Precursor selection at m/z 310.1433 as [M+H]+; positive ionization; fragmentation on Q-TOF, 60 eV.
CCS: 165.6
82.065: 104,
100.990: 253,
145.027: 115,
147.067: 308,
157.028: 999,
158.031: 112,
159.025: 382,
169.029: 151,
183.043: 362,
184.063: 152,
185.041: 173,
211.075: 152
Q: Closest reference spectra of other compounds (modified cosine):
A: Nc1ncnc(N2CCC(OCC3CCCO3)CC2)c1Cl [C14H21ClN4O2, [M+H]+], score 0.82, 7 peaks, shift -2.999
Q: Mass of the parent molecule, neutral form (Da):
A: 309.1356
Q: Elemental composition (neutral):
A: C14H20ClN5O
Q: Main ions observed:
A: 211.075 C9H12ClN4+, 184.063 C8H11ClN3+, 183.043 C7H8ClN4+, 169.029 C6H6ClN4+, 157.028 C5H6ClN4+, 147.067 C7H7N4+, 145.027 C4H6ClN4+, 82.065 C5H8N+
Q: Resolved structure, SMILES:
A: c1(Cl)c(N)ncnc1N1CCCC(N2CCCCC2=O)C1
